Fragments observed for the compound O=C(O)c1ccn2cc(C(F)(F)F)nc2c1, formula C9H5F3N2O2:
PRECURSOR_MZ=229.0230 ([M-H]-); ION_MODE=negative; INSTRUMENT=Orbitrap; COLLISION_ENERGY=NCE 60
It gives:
74.003 3
88.000 100
91.030 4
98.003 40 C7N-
115.030 13 C7H3N2-
118.009 3
125.014 10 C8HN2-
135.017 7
145.020 7 C8H2FN2-
159.017 27
165.026 3 C8H3F2N2-
185.033 27 C8H4F3N2-
